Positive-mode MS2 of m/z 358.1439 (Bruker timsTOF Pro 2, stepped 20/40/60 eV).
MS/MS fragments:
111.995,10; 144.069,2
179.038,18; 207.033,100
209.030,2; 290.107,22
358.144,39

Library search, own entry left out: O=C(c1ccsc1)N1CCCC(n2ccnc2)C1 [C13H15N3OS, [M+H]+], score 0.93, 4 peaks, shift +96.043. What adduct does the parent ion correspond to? [M+H]+. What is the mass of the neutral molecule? 357.1356. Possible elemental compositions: C18H20ClN5O (+2.8 ppm), C11H22F2N5O4P (-3.1 ppm), C10H21ClF5N5O (+3.2 ppm), C21H16FN5 (-6.6 ppm), C15H24ClN5OS (-6.7 ppm); 71 CHNOPSFCl formulas within 10 ppm. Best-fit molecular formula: C18H20ClN5O. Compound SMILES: CCc1nc2ccc(Cl)cn2c1C(=O)N1CCCC(n2ccnc2)C1.
